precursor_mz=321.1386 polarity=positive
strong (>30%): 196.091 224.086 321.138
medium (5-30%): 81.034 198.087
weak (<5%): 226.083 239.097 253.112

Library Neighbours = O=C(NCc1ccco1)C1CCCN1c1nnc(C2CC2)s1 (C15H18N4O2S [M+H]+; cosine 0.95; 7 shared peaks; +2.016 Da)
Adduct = [M+H]+
Formula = C15H20N4O2S
Rdbe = 8
Smiles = C1CCN(c2nnc(CCC)s2)C1C(=O)NCc1ccco1
Instrument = Bruker timsTOF Pro 2
Collision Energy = 20 eV
Ccs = 176.9
